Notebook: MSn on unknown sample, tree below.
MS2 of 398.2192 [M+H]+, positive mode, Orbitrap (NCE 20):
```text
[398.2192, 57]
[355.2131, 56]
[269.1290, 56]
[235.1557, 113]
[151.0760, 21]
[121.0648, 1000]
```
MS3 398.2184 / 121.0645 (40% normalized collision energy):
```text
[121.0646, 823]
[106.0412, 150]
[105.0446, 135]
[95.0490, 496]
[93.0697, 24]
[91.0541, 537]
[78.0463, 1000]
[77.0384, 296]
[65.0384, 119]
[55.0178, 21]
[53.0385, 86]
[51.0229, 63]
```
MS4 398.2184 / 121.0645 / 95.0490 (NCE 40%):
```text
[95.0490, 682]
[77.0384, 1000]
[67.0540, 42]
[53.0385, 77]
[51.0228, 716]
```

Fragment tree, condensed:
C21H28N5O3+, minus C13H19N5O2 gives C8H9O+, minus C2H2 gives C6H7O+
FORMULA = C21H27N5O3
SMILES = COc1ccc(CNC(=O)N2CCN(C(=O)c3cc4n(n3)CCCC4)CC2)cc1
